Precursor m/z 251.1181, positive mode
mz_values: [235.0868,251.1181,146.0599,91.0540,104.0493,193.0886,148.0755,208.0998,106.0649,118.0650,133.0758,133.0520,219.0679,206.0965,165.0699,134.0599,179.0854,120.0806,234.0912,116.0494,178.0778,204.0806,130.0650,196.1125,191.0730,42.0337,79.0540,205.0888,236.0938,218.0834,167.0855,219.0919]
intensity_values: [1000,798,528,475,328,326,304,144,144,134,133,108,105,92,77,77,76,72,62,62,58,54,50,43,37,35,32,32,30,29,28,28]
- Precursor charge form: [M+H]+
- Elemental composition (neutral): C16H14N2O
- What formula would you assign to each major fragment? 235.0868 C15H11N2O+, 208.0998 C14H12N2+, 91.0540 C7H7+
- What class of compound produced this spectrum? Diazanaphthalenes
- NP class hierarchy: Alkaloids / Anthranilic acid alkaloids / Quinazoline alkaloids
- Detected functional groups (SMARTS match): benzene ring, pyrimidine
- Proposed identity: Arborine
- Propose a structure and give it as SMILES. Cn1c(Cc2ccccc2)nc(=O)c2ccccc21
- Common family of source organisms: Rutaceae
- MS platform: Orbitrap ID-X
- Energy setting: NCE 60%
